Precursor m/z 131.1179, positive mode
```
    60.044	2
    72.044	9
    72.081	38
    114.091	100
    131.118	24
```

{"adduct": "[M+H]+", "neutral_mass": "130.1106", "candidate_formulas": "C6H14N2O (+0.1 ppm)", "formula": "C6H14N2O", "fragments": "114.091 C6H12NO+; 72.081 C4H10N+; 72.044 C3H6NO+", "groups": "amide; primary amine", "smiles": "C(CCCN)NC(C)=O", "name": "N-(4-aminobutyl)acetamide", "main_genus": "Homo", "instrument": "Orbitrap ID-X", "collision_energy": "NCE 15%"}
